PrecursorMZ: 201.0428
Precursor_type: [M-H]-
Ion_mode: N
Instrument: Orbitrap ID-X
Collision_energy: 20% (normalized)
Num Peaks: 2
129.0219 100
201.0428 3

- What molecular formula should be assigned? C8H11ClN2O2
- Double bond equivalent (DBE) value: 4
- Structure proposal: c1(Cl)c(C)nn(CCC(=O)O)c1C
